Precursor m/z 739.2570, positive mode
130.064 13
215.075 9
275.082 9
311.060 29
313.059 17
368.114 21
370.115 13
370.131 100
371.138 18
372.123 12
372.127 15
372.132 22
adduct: [2M+H]+
formula: C20H20ClN3O2
groups: amide; benzene ring; indole; aryl chloride
smiles: CC(C)NC(=O)c1ccc(Cl)c(NC(=O)Cc2c[nH]c3ccccc23)c1
instrument: Bruker timsTOF Pro 2
collision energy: 40 eV
ccs: 263.1
